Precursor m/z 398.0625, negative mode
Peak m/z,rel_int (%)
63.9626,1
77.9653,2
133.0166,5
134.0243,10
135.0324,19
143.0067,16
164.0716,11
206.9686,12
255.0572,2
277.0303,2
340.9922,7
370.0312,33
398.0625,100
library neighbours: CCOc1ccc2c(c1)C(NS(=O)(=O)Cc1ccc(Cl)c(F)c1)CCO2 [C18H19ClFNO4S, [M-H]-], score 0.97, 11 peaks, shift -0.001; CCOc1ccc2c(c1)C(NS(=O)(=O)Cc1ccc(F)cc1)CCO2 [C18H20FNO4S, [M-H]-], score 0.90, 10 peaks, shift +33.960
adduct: [M-H]-
neutral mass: 399.0707
formula: C18H19ClFNO4S
fragments: 370.0312 C16H14ClFNO4S-, 206.9686 C7H5ClFO2S-, 164.0716 C9H10NO2-, 143.0067 C7H5ClF-
neutral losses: C2H4 (ethylene) to 370.0312
smiles: CCOc1ccc2c(c1)C(NS(=O)(=O)Cc1ccc(F)c(Cl)c1)CCO2
name: 1-(3-chloro-4-fluorophenyl)-N-(6-ethoxy-3,4-dihydro-2H-1-benzopyran-4-yl)methanesulfonamide
instrument: Bruker timsTOF Pro 2
collision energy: stepped 20/40/60 eV
ccs: 187.4
